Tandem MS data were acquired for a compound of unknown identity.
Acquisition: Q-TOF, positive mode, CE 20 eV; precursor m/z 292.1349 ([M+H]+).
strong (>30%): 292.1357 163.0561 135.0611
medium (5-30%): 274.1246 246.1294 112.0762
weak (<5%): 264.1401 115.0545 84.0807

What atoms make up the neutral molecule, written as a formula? C16H18FNO3
Canonical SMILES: O=C(O)C1CCCN(C(=O)C2(c3ccccc3F)CC2)C1
